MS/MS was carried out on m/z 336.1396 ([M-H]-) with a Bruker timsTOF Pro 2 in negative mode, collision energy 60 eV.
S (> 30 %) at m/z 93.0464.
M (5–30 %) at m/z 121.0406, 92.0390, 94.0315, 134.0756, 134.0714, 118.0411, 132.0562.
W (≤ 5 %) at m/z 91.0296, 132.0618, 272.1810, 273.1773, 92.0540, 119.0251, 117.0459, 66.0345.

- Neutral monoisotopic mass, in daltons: 337.1460
- Assigned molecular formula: C16H23N3O3S
- Note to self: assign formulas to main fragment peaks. 121.0406 C6H5N2O-, 119.0251 C6H3N2O-, 94.0315 C5H4NO-, 93.0464 C5H5N2-, 92.0390 C5H4N2-, 91.0296 C5H3N2-
- Write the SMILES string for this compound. C1(CC2CCCC2)CCN(C(=O)c2ccnc(S(N)(=O)=O)c2)C1
